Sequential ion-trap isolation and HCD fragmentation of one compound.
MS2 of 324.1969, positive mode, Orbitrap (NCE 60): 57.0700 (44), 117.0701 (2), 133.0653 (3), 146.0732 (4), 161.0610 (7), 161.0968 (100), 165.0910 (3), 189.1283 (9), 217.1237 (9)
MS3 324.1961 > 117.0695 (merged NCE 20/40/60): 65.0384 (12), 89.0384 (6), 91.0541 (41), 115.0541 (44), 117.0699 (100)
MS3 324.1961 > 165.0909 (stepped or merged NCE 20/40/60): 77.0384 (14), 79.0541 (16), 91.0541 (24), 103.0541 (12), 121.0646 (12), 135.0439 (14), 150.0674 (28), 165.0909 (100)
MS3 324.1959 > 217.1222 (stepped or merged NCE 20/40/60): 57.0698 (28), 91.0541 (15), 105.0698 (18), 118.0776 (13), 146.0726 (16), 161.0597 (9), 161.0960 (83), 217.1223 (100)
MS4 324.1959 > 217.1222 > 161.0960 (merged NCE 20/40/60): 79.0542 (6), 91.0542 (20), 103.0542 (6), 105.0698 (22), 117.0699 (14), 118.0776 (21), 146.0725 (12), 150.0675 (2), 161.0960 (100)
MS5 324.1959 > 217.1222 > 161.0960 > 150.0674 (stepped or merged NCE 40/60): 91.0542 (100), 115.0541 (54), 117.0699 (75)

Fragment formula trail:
C21H26NO2+ -(C12H17NO2)-> C9H9+
C21H26NO2+ -(C7H9N)-> C14H17O2+ -(C3H4O)-> C11H13O+
1. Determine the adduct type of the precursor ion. [M+H]+
2. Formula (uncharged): C21H25NO2
3. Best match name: 4-(4-tert-butylphenyl)-N-(2-methylphenyl)-4-oxobutanamide
4. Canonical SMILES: Cc1ccccc1NC(=O)CCC(=O)c1ccc(C(C)(C)C)cc1
